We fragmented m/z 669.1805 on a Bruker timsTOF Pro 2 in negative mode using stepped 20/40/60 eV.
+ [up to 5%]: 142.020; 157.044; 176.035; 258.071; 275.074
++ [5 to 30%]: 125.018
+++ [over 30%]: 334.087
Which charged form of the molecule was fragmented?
[2M-H]-
MolecularFormula:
C15H17N3O4S
Identify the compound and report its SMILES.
COCc1nc(CNC(=O)NCc2ccc(C(=O)O)cc2)cs1
